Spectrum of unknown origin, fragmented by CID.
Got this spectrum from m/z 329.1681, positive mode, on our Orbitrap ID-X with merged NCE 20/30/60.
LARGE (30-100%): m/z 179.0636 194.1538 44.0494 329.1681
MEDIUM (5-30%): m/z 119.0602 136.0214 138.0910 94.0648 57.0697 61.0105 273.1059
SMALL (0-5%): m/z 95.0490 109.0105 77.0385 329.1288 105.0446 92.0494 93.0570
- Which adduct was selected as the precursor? [M+H]+
- Formula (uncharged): C19H24N2OS
- Give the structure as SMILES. N(C(=S)NCCOc1ccc(C(C)(C)C)cc1)c1ccccc1
